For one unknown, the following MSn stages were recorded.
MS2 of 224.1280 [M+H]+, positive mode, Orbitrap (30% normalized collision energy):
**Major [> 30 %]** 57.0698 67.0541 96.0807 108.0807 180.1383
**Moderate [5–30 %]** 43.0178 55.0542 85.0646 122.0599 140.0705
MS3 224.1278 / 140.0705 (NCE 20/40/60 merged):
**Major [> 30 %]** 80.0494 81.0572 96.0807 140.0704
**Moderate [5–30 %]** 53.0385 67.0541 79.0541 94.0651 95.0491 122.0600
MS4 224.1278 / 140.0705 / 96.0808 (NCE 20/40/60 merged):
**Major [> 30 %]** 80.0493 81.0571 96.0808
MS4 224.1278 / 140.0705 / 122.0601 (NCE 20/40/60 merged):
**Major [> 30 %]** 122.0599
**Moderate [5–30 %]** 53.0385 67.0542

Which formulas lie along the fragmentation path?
C12H18NO3+, minus C5H8O gives C7H10NO2+, minus CO2 gives C6H10N+
C12H18NO3+, minus C5H8O gives C7H10NO2+, minus H2O gives C7H8NO+
FORMULA: C12H17NO3
SMILES: C1COCCC1n1c(C)cc(C(=O)O)c1C
